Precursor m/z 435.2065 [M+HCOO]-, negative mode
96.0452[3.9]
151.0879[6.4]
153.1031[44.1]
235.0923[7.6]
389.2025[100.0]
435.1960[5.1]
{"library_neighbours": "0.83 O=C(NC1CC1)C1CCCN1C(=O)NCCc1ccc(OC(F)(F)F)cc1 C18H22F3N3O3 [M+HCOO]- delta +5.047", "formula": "C20H30N4O2S", "neutral_losses": "CH2O2 (formic acid from the adduct) to 389.2025", "smiles": "CN1CC2C(CCCN2C(=O)NCC2CCN(Cc3cccs3)CC2)C1=O", "instrument": "Bruker timsTOF Pro 2", "collision_energy": "20/40/60 eV combined", "ccs": "214.5"}
